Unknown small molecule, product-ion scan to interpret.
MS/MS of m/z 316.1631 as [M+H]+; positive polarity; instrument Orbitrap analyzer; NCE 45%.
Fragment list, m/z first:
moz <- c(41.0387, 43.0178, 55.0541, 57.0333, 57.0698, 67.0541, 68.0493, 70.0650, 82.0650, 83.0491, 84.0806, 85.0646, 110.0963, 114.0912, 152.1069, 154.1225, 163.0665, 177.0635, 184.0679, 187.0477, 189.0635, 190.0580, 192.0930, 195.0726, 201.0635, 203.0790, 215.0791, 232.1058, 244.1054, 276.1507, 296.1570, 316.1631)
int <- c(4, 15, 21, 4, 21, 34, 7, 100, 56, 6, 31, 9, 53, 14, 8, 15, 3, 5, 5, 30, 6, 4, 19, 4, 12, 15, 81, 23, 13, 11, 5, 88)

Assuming [M+H]+, what neutral mass results? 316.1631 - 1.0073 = 315.1558 Da.
A 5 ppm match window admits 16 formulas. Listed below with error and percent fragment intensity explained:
C15H20F3N3O -0.1 ppm, 98%
C13H17N9O +0.7 ppm, 93%
C10H18FN9O2 -2.9 ppm, 66%
C12H21N5O5 +4.9 ppm, 94%
Anyone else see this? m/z 192.0930 fits C10H11FN3+ from C15H20F3N3O but nothing from C12H21N5O5.
C15H20F3N3O was retained as the molecular formula: -0.1 ppm, RDBE 6, best fragment agreement.
Key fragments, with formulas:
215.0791 C10H10F3N2+, loss of C5H11NO
187.0477 C8H6F3N2+, loss of C7H15NO
110.0963 C7H12N+, loss of C8H9F3N2O
84.0806 C5H10N+, loss of C10H11F3N2O
82.0650 C5H8N+, loss of C10H13F3N2O
70.0650 C4H8N+, loss of C11H13F3N2O; pyrrolinium (proline/pyrrolidine immonium)
67.0541 C5H7+, loss of C10H14F3N3O
It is N-[1-(oxan-4-yl)pyrrolidin-3-yl]-3-(trifluoromethyl)pyridin-2-amine, C15H20F3N3O; SMILES string FC(F)(F)c1cccnc1NC1CCN(C2CCOCC2)C1.
